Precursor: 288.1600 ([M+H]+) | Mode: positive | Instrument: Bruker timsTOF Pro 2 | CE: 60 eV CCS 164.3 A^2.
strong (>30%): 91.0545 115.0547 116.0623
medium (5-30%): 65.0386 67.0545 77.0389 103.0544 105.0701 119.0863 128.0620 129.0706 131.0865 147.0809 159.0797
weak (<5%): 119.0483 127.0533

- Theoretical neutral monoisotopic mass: 287.1521
- Write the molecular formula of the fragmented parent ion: C17H22NO3+
- Fragment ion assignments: 147.0809 C10H11O+, 131.0865 C10H11+, 129.0706 C10H9+, 116.0623 C9H8+, 115.0547 C9H7+, 105.0701 C8H9+, 91.0545 C7H7+, 67.0545 C5H7+
- Note: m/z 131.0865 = C10H11+
- The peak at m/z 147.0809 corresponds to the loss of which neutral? C7H11NO2
- Is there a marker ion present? 91.0545 = benzyl/tropylium
- what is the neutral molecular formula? C17H21NO3
- How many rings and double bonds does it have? 8
- Functional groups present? carboxylic acid; amide; benzene ring
- Top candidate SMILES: Cc1cccc(CC(CNC(=O)C2CC=CC2)C(=O)O)c1
